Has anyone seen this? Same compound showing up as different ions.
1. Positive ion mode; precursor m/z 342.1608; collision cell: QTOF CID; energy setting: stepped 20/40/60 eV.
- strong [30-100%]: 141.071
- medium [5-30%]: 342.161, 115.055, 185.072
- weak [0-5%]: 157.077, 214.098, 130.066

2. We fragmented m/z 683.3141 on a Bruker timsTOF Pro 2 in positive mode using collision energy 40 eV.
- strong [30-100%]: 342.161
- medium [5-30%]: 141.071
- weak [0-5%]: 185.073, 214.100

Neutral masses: 341.1535 from 342.1608 as [M+H]+, 341.1534 from 683.3141 as [2M+H]+.
Based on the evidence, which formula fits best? C22H19N3O
Dominant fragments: from the [2M+H]+ precursor, 342.161 C22H20N3O+; 185.073 C11H9N2O+; 141.071 C11H9+
Candidate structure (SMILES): O=C(Cc1ccc(-n2cccn2)cc1)NCc1ccc2ccccc2c1
Compound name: N-[(naphthalen-2-yl)methyl]-2-[4-(1H-pyrazol-1-yl)phenyl]acetamide
